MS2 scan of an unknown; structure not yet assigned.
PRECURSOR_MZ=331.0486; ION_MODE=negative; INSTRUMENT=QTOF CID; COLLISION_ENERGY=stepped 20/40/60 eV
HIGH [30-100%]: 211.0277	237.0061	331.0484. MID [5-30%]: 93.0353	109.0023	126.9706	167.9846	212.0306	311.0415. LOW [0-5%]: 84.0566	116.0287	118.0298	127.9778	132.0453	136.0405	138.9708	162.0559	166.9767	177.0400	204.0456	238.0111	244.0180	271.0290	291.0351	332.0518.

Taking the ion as [M-H]-, the neutral mass is 331.0486 + 1.0073 = 332.0559 Da.
Elemental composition C12H11F3N4O2S (+1.2 ppm, RDBE 8), picked from 100 formulas within 10 ppm.
Product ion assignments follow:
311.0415 C12H9F2N4O2S-, loss of hydrogen fluoride (FH)
291.0351 C12H8FN4O2S-, loss of F2H2
237.0061 C6H4F3N4OS-, loss of C6H6O
211.0277 C5H6F3N4S-, loss of C7H4O2
167.9846 C3HF3N3S-, loss of C9H9NO2
162.0559 C9H8NO2-, loss of C3H2F3N3S
132.0453 C8H6NO-, loss of C4H4F3N3OS
118.0298 C7H4NO-, loss of C5H6F3N3OS
Cleavage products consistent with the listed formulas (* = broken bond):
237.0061 *C(=O)NCCNc1nnc(C(F)(F)F)s1
211.0277 *NCCNc1nnc(C(F)(F)F)s1
167.9846 *Nc1nnc(C(F)(F)F)s1
162.0559 *CCNC(=O)c1ccc(O)cc1
The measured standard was 4-hydroxy-N-(2-{[5-(trifluoromethyl)-1,3,4-thiadiazol-2-yl]amino}ethyl)benzamide (C12H11F3N4O2S), SMILES O=C(NCCNc1nnc(C(F)(F)F)s1)c1ccc(O)cc1.
